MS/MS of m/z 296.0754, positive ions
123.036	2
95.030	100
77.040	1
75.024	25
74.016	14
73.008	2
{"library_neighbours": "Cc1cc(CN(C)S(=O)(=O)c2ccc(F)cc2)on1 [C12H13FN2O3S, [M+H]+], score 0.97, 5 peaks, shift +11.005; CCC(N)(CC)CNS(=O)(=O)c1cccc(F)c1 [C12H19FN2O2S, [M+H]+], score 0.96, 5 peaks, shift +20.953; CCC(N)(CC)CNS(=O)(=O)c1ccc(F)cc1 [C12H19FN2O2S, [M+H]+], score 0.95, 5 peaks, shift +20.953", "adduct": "[M+H]+", "formula": "C14H14FNO3S", "precursor_ion": "C14H15FNO3S+", "smiles": "O=S(=O)(NCCOc1ccccc1)c1cccc(F)c1", "name": "3-fluoro-N-(2-phenoxyethyl)benzene-1-sulfonamide", "instrument": "Bruker timsTOF Pro 2", "collision_energy": "60 eV", "ccs": "172.4"}
